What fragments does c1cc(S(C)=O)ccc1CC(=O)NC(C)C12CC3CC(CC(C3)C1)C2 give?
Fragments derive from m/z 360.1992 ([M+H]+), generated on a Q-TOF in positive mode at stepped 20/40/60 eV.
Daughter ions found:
strong (30-100%): 360.201 [C21H30NO2S+] 198.059 [C9H12NO2S+]. medium (5-30%): 163.149 [C12H19+] 107.086 [C8H11+] 81.071 [C6H9+] 121.102 [C9H13+] 93.070 [C7H9+].
CCS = 192.3
